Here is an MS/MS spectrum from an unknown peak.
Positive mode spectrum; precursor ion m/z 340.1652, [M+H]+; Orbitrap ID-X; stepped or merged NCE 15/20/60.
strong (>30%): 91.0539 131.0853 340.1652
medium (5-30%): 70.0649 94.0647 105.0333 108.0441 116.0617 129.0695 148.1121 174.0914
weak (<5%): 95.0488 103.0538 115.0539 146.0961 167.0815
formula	C19H21N3O3
groups	amide, urea, benzene ring, pyrrolidine
smiles	NC(=O)COc1ccc(NC(=O)N2CCCC2c2ccccc2)cc1
